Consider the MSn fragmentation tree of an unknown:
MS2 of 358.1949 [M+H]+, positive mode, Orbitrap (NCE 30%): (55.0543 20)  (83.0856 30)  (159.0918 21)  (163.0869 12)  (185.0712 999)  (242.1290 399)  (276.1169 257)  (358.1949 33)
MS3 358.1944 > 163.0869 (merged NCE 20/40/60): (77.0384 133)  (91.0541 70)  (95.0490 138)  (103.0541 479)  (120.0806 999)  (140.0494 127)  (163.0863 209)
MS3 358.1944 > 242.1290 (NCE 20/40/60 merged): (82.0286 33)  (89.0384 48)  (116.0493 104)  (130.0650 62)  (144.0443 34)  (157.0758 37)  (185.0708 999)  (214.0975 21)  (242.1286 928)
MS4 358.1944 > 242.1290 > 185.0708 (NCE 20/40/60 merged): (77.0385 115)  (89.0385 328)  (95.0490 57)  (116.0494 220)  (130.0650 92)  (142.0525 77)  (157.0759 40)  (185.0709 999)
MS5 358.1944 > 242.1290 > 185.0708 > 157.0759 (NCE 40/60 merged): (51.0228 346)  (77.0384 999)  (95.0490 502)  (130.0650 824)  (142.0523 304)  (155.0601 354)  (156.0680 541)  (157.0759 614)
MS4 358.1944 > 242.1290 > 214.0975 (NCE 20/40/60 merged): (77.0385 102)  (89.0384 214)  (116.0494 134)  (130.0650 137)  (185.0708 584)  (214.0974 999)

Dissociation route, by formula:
C20H28N3OS+ -(C6H12S)-> C14H16N3O+ -(C3H7N)-> C11H9N2O+ -(CO)-> C10H9N2+
C20H28N3OS+ -(C6H12S)-> C14H16N3O+ -(C2H4)-> C12H12N3O+
{"formula": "C20H27N3OS", "class": "Organoheterocyclic compounds > Azoles > Pyrazoles", "name": "N-[3-(CYCLOHEXYLSULFANYL)PROPYL]-3-METHYL-1-PHENYL-1H-PYRAZOLE-5-CARBOXAMIDE", "smiles": "Cc1cc(C(=O)NCCCSC2CCCCC2)n(-c2ccccc2)n1"}
